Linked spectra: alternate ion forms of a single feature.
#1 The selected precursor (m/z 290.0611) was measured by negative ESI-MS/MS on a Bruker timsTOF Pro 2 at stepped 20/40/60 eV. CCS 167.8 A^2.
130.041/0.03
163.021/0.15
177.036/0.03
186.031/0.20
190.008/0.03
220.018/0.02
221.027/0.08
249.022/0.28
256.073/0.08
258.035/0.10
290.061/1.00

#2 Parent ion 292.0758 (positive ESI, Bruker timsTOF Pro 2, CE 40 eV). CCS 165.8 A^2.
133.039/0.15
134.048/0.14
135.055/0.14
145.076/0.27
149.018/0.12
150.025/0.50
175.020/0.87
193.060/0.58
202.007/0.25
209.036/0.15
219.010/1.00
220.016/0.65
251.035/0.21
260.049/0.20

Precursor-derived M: 291.0684 from 290.0611 as [M-H]-, 291.0685 from 292.0758 as [M+H]+.
Q: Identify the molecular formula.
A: C13H13N3O3S
Q: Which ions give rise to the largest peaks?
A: from the [M+H]+ precursor, 260.049 C12H10N3O2S+; 251.035 C10H9N3O3S+; 202.007 C9H4N3OS+
Q: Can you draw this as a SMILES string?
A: S(CC=C)c1nc2nc(C)cc(C(=O)OC)c2c(=O)[nH]1
Q: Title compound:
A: methyl 7-methyl-4-oxo-2-(prop-2-en-1-ylsulfanyl)-3H,4H-pyrido[2,3-d]pyrimidine-5-carboxylate
